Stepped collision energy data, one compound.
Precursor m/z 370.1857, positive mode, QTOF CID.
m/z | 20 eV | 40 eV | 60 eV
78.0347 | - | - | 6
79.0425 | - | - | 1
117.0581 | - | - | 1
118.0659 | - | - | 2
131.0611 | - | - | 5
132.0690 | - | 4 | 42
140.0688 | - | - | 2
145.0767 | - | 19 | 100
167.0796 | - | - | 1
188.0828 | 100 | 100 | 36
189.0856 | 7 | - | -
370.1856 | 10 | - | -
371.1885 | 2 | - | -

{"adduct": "[M+H]+", "fragments": "188.0828 C10H10N3O+", "formula": "C17H22F3N5O", "name": "N-(2-{imidazo[1,2-a]pyridin-2-yl}ethyl)-4-(1,1,1-trifluoropropan-2-yl)piperazine-1-carboxamide", "smiles": "O=C(NCCc1cn2ccccc2n1)N1CCN(C(C)C(F)(F)F)CC1"}
